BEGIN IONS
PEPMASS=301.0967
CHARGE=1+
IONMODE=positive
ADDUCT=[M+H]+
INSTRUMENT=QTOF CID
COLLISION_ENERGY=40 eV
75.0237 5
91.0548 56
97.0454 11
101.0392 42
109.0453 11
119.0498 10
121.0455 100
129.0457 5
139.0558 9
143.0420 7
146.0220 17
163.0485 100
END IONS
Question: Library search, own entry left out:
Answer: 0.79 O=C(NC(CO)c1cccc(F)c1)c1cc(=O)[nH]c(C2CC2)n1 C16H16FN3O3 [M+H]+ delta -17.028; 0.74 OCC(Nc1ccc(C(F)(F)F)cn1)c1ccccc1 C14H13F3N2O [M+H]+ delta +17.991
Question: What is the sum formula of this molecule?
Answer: C14H12F4N2O
Question: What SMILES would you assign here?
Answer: OCC(Nc1ccc(C(F)(F)F)cn1)c1cccc(F)c1
